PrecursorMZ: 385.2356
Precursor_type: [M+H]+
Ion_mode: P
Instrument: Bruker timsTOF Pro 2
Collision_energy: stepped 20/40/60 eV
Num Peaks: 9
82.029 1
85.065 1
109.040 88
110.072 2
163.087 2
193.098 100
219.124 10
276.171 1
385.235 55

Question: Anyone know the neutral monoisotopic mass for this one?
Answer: 384.2274
Question: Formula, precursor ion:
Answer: C20H29N6O2+
Question: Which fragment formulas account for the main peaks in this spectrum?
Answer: 219.124 C11H15N4O+, 193.098 C10H13N2O2+, 109.040 C5H5N2O+
Question: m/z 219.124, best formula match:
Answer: C11H15N4O+
Question: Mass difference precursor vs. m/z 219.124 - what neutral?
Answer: C9H14N2O
Question: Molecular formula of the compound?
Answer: C20H28N6O2
Question: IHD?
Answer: 10
Question: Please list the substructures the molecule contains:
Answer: amide, aniline nitrogen, piperidine, pyrazole
Question: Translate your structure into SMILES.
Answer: Cc1c(C(=O)N2CCC(N(C)c3cccnn3)CC2)cnn1C1CCOCC1
